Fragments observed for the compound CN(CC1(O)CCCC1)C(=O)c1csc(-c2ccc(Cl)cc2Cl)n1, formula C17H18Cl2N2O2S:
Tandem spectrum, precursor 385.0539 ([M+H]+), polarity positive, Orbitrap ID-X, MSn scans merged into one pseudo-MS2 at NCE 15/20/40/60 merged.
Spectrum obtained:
mz,intensity
367.0427,43
286.9807,100
273.9491,62
227.9437,31
183.9715,19
81.0697,28
79.0541,15
56.9793,43
